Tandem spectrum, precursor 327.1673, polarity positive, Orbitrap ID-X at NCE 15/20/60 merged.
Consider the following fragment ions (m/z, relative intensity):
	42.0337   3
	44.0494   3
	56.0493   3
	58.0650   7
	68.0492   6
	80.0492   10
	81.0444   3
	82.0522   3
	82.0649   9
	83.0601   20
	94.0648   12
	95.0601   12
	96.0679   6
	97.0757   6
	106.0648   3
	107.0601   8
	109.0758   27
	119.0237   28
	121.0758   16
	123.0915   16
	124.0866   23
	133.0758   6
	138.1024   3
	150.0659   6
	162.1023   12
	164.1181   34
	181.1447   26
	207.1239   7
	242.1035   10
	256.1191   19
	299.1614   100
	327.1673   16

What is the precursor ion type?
[M+H]+
Neutral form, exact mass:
326.1604
Which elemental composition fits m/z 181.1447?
C9H17N4+
Precursor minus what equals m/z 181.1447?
C6H2N4O
Which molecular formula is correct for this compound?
C15H18N8O
Report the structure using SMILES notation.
CN1CC(NC(=O)c2ccn3nnnc3c2)C(c2cncn2C)C1
